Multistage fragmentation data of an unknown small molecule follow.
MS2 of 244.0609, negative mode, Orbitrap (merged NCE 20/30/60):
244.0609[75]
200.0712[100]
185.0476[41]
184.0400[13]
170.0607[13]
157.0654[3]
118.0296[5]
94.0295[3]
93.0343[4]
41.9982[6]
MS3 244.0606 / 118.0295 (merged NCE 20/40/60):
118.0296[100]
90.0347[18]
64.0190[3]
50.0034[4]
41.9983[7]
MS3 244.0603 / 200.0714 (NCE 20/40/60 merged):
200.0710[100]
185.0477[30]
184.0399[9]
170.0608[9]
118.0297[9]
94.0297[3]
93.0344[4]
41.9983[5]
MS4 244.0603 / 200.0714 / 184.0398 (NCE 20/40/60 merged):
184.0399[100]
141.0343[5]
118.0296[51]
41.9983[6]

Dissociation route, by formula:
C13H10NO4-, minus CO2 gives C12H10NO2-, minus CH4 gives C11H6NO2-
Q: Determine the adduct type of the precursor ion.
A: [M-H]-
Q: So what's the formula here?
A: C13H11NO4
Q: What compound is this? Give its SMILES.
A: COc1ccccc1-c1ccc(C(=O)O)c(=O)[nH]1
Q: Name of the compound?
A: 6-(2-methoxyphenyl)-2-oxo-1,2-dihydropyridine-3-carboxylic acid
